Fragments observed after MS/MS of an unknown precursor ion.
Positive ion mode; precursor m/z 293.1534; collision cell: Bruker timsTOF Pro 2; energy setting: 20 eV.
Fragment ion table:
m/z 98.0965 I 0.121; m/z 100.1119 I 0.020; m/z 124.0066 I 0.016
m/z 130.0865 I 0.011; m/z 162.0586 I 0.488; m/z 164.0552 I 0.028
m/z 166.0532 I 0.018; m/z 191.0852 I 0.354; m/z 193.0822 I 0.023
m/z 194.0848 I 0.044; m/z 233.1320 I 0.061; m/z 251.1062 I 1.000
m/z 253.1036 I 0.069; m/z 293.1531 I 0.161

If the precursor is [M+H]+, then M = 293.1534 - 1.0073 = 292.1461 Da.
formula_candidates=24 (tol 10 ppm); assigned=C12H24N2O4S; error=+1.5 ppm; rdbe=2
Fragment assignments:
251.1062 C9H19N2O4S+, loss of propene (C3H6)
233.1320 C10H21N2O2S+, loss of C2H4O2
191.0852 C7H15N2O2S+, loss of C5H10O2
162.0586 C6H12NO2S+, loss of C6H13NO2
98.0965 C6H12N+, loss of C6H13NO4S
Substructures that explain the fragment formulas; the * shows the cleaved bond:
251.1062 *N(CC(=O)OC)S(=O)(=O)N1CCCC(C)C1
233.1320 *CN(C(C)C)S(=O)(=O)N1CCCC(C)C1
191.0852 *CN(*)S(=O)(=O)N1CCCC(C)C1
162.0586 *S(=O)(=O)N1CCCC(C)C1
Formula C12H24N2O4S - structure O(C)C(=O)CN(C(C)C)S(=O)(=O)N1CCCC(C)C1.
